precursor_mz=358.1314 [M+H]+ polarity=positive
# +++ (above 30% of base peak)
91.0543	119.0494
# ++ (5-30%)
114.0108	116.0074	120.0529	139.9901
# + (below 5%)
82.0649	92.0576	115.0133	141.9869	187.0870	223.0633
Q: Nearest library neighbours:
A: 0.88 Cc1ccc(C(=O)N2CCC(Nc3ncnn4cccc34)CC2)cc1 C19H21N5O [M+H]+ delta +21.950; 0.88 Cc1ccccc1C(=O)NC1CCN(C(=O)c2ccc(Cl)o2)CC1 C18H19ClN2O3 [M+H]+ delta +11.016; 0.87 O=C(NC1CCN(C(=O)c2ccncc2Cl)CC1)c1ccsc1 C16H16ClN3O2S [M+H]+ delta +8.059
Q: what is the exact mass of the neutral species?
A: 357.1244
Q: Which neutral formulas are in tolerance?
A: C19H20ClN3O2 (-0.8 ppm), C16H23NO6S (-1.4 ppm), C15H21FN3O4P (-3.5 ppm), C14H17F6N3O (-9.7 ppm); 72 CHNOPSFCl formulas within 10 ppm
Q: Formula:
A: C19H20ClN3O2
Q: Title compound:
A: N-[1-(3-chloropyridine-4-carbonyl)piperidin-4-yl]-2-methylbenzamide
Q: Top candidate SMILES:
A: N(C(=O)c1ccccc1C)C1CCN(C(=O)c2ccncc2Cl)CC1
Q: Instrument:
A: Bruker timsTOF Pro 2
Q: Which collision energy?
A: 40 eV
Q: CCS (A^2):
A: 191.1
